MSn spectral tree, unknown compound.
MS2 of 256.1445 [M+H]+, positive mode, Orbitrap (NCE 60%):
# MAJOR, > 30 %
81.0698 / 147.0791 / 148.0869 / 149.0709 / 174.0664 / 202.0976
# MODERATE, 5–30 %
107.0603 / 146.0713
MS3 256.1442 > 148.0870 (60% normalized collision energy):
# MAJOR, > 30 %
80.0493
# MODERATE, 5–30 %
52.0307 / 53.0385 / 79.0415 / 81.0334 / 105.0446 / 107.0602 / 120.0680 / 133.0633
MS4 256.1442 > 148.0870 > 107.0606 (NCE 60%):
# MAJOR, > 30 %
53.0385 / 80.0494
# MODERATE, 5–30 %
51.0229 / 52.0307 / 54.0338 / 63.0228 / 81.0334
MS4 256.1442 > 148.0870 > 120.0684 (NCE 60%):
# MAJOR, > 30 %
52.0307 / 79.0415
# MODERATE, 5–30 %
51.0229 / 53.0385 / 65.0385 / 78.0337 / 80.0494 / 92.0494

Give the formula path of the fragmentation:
C15H18N3O+ -(C7H8O)-> C8H10N3+ -(C2H3N)-> C6H7N2+
C15H18N3O+ -(C7H8O)-> C8H10N3+ -(CH2N)-> C7H8N2+
FORMULA: C15H17N3O
SMILES: Cc1nc2ccc(NC(=O)C3CC4CC4C3)cc2[nH]1
